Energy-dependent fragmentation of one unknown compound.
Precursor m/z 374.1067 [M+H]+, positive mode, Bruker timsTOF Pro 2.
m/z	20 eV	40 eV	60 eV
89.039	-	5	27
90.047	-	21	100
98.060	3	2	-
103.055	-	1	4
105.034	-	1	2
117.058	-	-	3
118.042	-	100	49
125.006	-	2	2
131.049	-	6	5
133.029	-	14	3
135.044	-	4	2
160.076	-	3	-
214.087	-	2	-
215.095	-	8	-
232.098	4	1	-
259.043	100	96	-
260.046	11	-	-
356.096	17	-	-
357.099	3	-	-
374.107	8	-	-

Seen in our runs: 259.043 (C14H11O3S+) tops the low-energy scan, 90.047 (C7H6+) tops the high-energy scan.
FORMULA	C19H19NO5S
SMILES	O=C(NC1CC(C(=O)O)C1)c1cccc(CS(=O)(=O)c2ccccc2)c1
